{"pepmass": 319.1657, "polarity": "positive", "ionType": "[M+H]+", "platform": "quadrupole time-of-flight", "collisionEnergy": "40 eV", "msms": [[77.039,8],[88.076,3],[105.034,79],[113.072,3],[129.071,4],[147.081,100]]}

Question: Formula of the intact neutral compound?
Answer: C17H22N2O4
Question: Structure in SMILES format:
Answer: COCCN1CN(C(=O)C2(c3ccccc3)CCCO2)CC1=O
Question: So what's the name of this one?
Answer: 3-(2-methoxyethyl)-1-(2-phenyloxolane-2-carbonyl)imidazolidin-4-one
